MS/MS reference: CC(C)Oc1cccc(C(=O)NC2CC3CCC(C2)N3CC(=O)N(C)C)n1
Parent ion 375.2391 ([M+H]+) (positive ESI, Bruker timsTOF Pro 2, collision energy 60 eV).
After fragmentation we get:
Peak	Peak m/z	intensity	label
1	77.040	0.17	C6H5+
2	80.051	0.31	C5H6N+
3	81.071	0.04	C6H9+
4	82.066	1.00	C5H8N+
5	91.055	0.22	C7H7+
6	93.071	0.25	C7H9+
7	94.030	0.61	C5H4NO+
8	94.067	0.12	C6H8N+
9	96.081	0.08	C6H10N+
10	112.040	0.04
11	122.025	0.41	C6H4NO2+
12	122.097	0.49	C8H12N+
13	139.052	0.04	C6H7N2O2+
14	162.056	0.06	C9H8NO2+
15	179.082	0.04	C9H11N2O2+
16	195.150	0.05	C11H19N2O+
